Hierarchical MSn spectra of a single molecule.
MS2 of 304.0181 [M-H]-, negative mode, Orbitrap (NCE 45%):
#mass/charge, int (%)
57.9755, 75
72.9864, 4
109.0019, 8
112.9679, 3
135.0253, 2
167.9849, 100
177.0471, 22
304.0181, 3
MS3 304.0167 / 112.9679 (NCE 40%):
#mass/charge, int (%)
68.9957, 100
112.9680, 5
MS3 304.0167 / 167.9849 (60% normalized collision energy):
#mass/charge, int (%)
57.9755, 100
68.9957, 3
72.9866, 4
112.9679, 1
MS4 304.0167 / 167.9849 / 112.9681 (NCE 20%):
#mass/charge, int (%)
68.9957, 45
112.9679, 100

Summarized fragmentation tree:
C11H6F4N3OS-, minus C8H5FO gives C3HF3N3S-, minus CHN3 gives C2F3S-
Question: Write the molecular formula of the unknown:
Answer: C11H7F4N3OS
Question: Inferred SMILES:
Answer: O=C(Cc1ccc(F)cc1)Nc1nnc(C(F)(F)F)s1
Question: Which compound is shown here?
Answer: 2-(4-fluorophenyl)-N-[5-(trifluoromethyl)-1,3,4-thiadiazol-2-yl]acetamide
